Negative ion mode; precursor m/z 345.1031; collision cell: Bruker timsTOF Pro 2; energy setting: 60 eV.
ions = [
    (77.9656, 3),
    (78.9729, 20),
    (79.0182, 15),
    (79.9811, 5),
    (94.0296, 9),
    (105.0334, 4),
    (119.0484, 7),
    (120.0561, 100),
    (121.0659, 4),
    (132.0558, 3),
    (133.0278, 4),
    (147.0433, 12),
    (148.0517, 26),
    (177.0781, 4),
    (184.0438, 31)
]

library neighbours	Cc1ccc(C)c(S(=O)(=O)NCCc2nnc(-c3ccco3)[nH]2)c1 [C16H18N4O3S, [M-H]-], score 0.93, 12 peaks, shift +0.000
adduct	[M-H]-
neutral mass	346.1100
formula	C16H18N4O3S
precursor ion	C16H17N4O3S-
fragments	184.0438 C8H10NO2S-; 148.0517 C7H6N3O-; 120.0561 C6H6N3-; 79.9811 H2NO2S-; 78.9729 HNO2S-
rdbe	10
smiles	c1(-c2nnc(CCNS(=O)(=O)c3ccc(C)cc3C)[nH]2)ccco1
